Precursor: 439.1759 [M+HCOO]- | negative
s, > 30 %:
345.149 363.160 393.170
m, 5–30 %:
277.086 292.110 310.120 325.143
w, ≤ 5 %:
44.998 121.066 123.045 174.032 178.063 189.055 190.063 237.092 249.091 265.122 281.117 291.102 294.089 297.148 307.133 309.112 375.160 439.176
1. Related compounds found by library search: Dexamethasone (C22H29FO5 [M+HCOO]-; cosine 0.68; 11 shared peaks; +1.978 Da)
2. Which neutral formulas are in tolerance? C17H26N6O3S (-2.6 ppm), C21H27FO6 (-3.7 ppm), C17H31FN2O3S2 (+4.3 ppm); 51 CHNOPSFCl formulas within 5 ppm
3. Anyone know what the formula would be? C21H27FO6
4. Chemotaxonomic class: Hydroxysteroids
5. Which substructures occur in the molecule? ketone, alcohol, steroid-type tetracycle
6. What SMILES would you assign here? CC12C=CC(=O)C=C1CCC1C3CC(O)C(O)(C(=O)CO)C3(C)CC(O)C12F
7. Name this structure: triamcinolone
8. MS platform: Orbitrap ID-X
9. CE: merged NCE 15/20/60
